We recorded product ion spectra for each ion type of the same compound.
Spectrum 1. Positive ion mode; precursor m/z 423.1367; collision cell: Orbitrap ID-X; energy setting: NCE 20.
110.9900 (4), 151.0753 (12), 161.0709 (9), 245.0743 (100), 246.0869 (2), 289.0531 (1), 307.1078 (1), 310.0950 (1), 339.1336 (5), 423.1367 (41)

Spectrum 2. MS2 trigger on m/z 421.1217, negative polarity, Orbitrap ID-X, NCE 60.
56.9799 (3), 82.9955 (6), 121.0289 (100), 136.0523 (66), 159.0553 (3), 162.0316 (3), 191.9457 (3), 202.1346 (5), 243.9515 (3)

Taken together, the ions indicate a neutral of 422.1294 from 423.1367 as [M+H]+; 422.1290 from 421.1217 as [M-H]-.
Q: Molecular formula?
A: C23H22N2O4S
Q: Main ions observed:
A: from the [M-H]- precursor, 159.0553 C9H7N2O-, 136.0523 C8H8O2-, 121.0289 C7H5O2-, 82.9955 C4H3S-
Q: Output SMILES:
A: C(=O)(Cc1ccc(OC)c(OC)c1)Nc1ccc2c(c1)N(C(=O)c1cccs1)CC2
